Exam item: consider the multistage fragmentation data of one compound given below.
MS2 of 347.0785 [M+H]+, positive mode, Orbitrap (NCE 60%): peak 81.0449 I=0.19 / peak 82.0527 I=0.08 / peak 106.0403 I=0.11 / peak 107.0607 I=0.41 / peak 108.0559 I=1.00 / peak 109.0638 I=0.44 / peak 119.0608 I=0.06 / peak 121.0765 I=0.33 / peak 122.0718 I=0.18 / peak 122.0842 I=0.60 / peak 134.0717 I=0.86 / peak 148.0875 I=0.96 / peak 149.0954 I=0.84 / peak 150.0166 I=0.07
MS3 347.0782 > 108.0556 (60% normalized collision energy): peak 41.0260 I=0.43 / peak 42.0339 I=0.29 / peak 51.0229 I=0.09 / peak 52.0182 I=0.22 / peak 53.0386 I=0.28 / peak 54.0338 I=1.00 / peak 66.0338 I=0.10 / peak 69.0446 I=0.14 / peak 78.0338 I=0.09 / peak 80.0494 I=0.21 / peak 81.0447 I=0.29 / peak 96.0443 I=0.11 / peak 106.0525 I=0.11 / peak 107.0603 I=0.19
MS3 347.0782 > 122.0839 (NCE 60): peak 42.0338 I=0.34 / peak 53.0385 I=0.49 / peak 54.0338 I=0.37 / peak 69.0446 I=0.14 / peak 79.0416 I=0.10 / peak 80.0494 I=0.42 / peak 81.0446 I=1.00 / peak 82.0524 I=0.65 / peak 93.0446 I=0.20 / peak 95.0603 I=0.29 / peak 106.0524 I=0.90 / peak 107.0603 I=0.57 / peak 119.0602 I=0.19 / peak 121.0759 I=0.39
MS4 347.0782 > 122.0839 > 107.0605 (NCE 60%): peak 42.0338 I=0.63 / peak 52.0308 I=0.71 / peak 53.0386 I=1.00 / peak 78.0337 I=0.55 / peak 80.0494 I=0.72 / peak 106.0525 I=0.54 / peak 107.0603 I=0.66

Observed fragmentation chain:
C13H14F3N4O2S+ -(C8H8F3NO2S)-> C5H6N3+
C13H14F3N4O2S+ -(C6H4F3N2O2S)-> C7H10N2+ -(CH3)-> C6H7N2+
FORMULA: C13H13F3N4O2S
SMILES: O=S(=O)(Nc1cnc(CC2CC2)nc1)c1c[nH]c(C(F)(F)F)c1
